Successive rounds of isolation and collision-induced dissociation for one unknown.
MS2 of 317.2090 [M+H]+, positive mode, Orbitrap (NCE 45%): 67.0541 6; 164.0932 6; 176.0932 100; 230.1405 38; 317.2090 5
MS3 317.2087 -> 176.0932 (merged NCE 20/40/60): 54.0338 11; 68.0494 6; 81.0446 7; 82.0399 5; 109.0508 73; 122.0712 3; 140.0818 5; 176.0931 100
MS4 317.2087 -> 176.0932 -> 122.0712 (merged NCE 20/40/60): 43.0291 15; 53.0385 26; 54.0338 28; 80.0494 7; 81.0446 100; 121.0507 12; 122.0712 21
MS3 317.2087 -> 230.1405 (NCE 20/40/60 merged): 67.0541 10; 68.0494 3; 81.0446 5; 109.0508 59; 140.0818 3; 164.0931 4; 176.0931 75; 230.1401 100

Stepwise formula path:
C16H25N6O+ -(C8H15NO)-> C8H10N5+ -(C2H2N2)-> C6H8N3+
C16H25N6O+ -(C4H9NO)-> C12H16N5+
- Give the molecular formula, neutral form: C16H24N6O
- Proposed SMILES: Cc1nc2ncnn2c(N2CCC(N3CCC(O)C3)CC2)c1C
